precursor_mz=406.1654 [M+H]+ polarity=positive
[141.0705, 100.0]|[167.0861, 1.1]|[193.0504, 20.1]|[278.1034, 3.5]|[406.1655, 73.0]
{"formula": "C24H23NO5", "rdbe": "14", "smiles": "COc1cc(C(=O)N2CC(OCc3cccc4ccccc34)C2)cc2c1OCCO2", "instrument": "Bruker timsTOF Pro 2", "collision_energy": "20 eV", "ccs": "196.0"}
